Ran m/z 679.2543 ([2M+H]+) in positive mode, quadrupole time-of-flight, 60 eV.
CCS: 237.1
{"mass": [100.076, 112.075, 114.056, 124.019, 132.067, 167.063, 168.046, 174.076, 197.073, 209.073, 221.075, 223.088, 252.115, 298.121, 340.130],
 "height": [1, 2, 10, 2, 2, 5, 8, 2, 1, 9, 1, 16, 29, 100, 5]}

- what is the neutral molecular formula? C15H18FN3O5
- Structure, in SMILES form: CC(=O)N(CC(=O)O)CC1CN(C(=O)c2cncc(F)c2)CCO1
